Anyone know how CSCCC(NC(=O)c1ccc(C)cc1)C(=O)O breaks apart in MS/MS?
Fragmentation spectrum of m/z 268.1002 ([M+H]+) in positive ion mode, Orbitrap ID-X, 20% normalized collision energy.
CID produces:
56.049  0.03 "C3H6N+", 104.052  0.13 "C4H10NS+", 119.049  1.00 "C8H7O+", 174.091  0.04 "C11H12NO+", 220.097  0.05 "C12H14NO3+"
